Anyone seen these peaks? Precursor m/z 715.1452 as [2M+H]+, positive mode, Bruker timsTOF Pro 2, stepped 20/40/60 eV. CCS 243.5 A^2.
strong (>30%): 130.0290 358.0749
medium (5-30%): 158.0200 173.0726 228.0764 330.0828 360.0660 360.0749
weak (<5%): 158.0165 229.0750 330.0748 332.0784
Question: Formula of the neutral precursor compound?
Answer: C18H13ClFN3O2
Question: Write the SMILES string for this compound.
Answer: N#Cc1cccc(C(=O)N2CCNC(=O)C2c2c(F)cccc2Cl)c1
Question: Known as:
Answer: 3-[2-(2-chloro-6-fluorophenyl)-3-oxopiperazine-1-carbonyl]benzonitrile
